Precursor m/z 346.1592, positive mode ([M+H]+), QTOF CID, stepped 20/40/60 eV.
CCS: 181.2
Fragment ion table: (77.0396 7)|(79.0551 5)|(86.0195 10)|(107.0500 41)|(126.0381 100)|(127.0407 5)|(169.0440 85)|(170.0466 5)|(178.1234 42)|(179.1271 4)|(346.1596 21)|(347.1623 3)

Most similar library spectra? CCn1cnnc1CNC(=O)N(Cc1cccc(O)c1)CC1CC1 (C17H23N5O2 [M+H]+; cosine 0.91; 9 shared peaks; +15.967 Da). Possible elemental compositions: C9H24ClN7O5 (-2.4 ppm), C18H23N3O2S (+2.4 ppm), C15H22ClF2N5 (-3.6 ppm), C13H24ClN7S (+4.9 ppm); 58 CHNOPSFCl formulas within 10 ppm. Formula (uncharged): C18H23N3O2S. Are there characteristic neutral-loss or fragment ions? 77.0396 = phenyl. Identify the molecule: N-[(4,5-dimethyl-1,3-thiazol-2-yl)methyl]-2,2-dimethyl-2,3,4,5-tetrahydro-1,4-benzoxazepine-4-carboxamide. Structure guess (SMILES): n1c(CNC(=O)N2Cc3ccccc3OC(C)(C)C2)sc(C)c1C.
